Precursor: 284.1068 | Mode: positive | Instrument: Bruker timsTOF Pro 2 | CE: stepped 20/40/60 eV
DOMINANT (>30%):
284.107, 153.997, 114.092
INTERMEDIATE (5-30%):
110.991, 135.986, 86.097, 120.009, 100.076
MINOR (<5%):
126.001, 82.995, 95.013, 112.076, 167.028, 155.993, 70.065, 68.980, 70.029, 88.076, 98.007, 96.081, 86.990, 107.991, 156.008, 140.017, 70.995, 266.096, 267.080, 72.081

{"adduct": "[M+H]+", "diagnostic_ions": "100.076 = methylene-morpholinium", "formula": "C12H17N3O3S", "rdbe": "6", "smiles": "CN1CCOC(CNC(=O)c2cc(C(N)=O)cs2)C1"}
